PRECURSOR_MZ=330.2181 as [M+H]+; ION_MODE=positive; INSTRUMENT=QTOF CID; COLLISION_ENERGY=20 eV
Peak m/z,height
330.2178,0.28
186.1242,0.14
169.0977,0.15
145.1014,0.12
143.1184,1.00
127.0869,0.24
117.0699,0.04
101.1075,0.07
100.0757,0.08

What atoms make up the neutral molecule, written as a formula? C19H27N3O2. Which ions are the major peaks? 186.1242 C8H16N3O2+; 169.0977 C8H13N2O2+; 145.1014 C11H13+; 143.1184 C7H15N2O+; 127.0869 C6H11N2O+; 117.0699 C9H9+; 101.1075 C5H13N2+; 100.0757 C5H10NO+. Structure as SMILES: CC(=O)N1CCCN(C(=O)NCC2(c3ccccc3C)CC2)CC1.
